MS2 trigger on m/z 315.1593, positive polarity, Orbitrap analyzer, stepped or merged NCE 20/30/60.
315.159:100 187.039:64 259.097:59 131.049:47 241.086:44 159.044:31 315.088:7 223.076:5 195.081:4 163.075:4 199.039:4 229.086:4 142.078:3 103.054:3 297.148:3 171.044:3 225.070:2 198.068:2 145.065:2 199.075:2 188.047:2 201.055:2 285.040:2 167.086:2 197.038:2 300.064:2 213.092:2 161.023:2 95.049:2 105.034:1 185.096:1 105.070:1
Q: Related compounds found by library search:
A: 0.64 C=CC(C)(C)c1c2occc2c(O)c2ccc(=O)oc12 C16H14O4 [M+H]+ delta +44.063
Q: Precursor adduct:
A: [M+H]+
Q: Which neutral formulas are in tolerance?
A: C19H22O4 (+0.7 ppm), C17H24F2OS (+1.4 ppm), C13H23N4O3P (+4.0 ppm); 17 CHNOPSFCl formulas within 5 ppm
Q: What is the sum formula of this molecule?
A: C19H22O4
Q: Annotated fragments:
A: 259.097 C15H15O4+; 241.086 C15H13O3+; 187.039 C11H7O3+; 159.044 C10H7O2+; 131.049 C9H7O+
Q: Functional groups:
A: alcohol; benzene ring; prenyl
Q: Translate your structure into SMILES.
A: C(C)(C)(O)C1Cc2cc3ccc(=O)oc3c(CC=C(C)C)c2O1
Q: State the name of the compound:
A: 2-(2-hydroxypropan-2-yl)-9-(3-methylbut-2-enyl)-2,3-dihydrofuro[3,2-g]chromen-7-one
